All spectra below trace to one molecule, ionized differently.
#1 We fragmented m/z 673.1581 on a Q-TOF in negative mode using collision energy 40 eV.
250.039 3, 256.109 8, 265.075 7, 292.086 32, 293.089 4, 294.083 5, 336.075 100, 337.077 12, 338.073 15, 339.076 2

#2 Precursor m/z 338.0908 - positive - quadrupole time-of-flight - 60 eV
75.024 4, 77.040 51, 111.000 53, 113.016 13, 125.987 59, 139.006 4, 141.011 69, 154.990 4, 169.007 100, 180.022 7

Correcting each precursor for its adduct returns 337.0827 from 673.1581 as [2M-H]-; 337.0835 from 338.0908 as [M+H]+.
formula	C15H16ClN3O4
fragments	from the [M+H]+ precursor, 169.007 C8H6ClO2+, 141.011 C7H6ClO+, 113.016 C6H6Cl+, 111.000 C6H4Cl+, 77.040 C6H5+
smiles	C(=O)(O)C(C)(C)n1cc(NC(=O)c2ccc(Cl)c(OC)c2)cn1
name	2-[4-(4-chloro-3-methoxybenzamido)-1H-pyrazol-1-yl]-2-methylpropanoic acid
